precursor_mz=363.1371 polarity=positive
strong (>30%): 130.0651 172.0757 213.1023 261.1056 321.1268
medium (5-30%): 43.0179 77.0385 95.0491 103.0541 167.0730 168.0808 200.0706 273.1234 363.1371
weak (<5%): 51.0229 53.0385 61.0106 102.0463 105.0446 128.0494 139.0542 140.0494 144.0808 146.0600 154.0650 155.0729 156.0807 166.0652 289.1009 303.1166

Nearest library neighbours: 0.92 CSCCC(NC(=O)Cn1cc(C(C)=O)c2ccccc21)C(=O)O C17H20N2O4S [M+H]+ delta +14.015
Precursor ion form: [M+H]+
Monoisotopic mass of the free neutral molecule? 362.1300
Formulas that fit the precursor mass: C18H22N2O4S (-0.6 ppm), C26H18O2 (-2.4 ppm), C11H25ClFN4O4P (+3.4 ppm), C17H25F2O2PS (+4.8 ppm), C21H21F3S (-4.9 ppm); 53 CHNOPSFCl formulas within 5 ppm
Q: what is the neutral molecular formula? C18H22N2O4S
What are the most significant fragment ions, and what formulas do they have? 321.1268 C16H21N2O3S+; 261.1056 C14H17N2OS+; 213.1023 C13H13N2O+; 172.0757 C11H10NO+; 130.0651 C9H8N+
Which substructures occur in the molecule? ester, amide, ketone, methoxy, thioether, benzene ring, indole
Which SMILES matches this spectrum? COC(=O)C(CCSC)NC(=O)Cn1cc(C(C)=O)c2ccccc21
Instrument: Orbitrap ID-X, MSn scans merged into one pseudo-MS2
Energy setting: stepped or merged NCE 15/20/40/60
